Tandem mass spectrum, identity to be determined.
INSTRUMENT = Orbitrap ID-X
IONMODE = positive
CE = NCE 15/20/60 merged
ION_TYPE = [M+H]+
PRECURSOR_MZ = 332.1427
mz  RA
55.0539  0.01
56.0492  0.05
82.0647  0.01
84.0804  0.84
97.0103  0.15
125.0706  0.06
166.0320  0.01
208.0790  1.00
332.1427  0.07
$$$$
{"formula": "C17H21N3O2S", "smiles": "O=C(Cc1ccsc1)N1CCCC(Oc2nc(C)cc(C)n2)C1"}
